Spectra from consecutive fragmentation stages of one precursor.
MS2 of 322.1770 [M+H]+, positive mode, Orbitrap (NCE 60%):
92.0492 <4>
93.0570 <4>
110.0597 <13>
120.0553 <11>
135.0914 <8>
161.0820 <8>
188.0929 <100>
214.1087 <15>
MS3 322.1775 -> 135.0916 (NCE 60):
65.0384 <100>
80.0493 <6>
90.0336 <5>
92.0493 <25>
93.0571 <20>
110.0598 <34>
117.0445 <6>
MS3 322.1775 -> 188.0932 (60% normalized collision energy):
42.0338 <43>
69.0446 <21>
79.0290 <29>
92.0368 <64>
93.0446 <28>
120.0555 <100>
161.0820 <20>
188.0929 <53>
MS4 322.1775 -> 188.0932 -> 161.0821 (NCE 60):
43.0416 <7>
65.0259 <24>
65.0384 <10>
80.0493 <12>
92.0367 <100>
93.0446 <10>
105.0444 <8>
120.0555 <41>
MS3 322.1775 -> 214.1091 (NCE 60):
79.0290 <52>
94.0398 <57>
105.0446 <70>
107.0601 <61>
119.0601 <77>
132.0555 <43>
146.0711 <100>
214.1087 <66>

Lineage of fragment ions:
C17H20N7+ -(C9H9N5)-> C8H11N2+
C17H20N7+ -(C8H10N2)-> C9H10N5+ -(CHN)-> C8H9N4+
C17H20N7+ -(C6H8N2)-> C11H12N5+
Provide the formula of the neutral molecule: C17H19N7
Canonical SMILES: c1ccc(CN2CCN(c3ccc(-n4cccn4)nn3)CC2)nc1
